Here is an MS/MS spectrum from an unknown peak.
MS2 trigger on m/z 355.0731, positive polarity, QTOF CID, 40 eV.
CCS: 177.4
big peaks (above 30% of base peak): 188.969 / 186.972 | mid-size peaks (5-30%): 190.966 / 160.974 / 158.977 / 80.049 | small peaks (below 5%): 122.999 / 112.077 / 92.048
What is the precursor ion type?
[M+H]+
Monoisotopic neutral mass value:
354.0650
Candidate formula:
C15H16Cl2N4O2
Enter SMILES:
COC1CN(C(=O)c2ccc(C)c(Cl)c2Cl)CC1c1c[nH]nn1
